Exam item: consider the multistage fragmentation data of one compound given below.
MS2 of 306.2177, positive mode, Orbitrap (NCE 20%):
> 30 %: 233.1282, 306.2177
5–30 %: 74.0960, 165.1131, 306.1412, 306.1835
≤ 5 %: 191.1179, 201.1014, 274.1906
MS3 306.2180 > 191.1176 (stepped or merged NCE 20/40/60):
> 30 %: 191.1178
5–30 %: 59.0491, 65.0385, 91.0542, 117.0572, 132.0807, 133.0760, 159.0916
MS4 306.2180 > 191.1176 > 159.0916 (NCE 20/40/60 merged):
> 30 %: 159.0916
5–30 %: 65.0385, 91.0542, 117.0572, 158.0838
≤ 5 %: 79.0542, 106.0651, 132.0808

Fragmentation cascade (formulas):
C17H28N3O2+ -(C6H13NO)-> C11H15N2O+ -(CH4O)-> C10H11N2+
ADDUCT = [M+H]+
FORMULA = C17H27N3O2
SMILES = CCN(CC)C(=O)C1C2CCC1(c1ccnn1CCOC)C2
